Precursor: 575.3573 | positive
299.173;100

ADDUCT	[2M+Na]+
NEUTRAL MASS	276.1838
FORMULA	C16H24N2O2
INSTRUMENT	Bruker timsTOF Pro 2
COLLISION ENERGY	stepped 20/40/60 eV
CCS	235.4
